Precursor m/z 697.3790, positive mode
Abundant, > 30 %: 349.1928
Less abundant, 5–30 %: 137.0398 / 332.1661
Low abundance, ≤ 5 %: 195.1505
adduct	[2M+H]+
formula	C19H25FN2O3
smiles	Cc1cc(F)cc(C(=O)N2CCC(CC3OCCC3C(N)=O)CC2)c1
instrument	Bruker timsTOF Pro 2
collision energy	20/40/60 eV combined
ccs	257.5
